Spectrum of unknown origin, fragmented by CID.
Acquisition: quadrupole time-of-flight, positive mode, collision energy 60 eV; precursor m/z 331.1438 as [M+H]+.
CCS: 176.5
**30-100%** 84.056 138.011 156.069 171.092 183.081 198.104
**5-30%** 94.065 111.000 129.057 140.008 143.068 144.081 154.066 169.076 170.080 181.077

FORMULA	C16H19ClN6
SMILES	CC(C)c1c(NCc2cnnn2C)cnn1-c1ccccc1Cl
NAME	1-(2-chlorophenyl)-N-[(1-methyl-1H-1,2,3-triazol-5-yl)methyl]-5-(propan-2-yl)-1H-pyrazol-4-amine
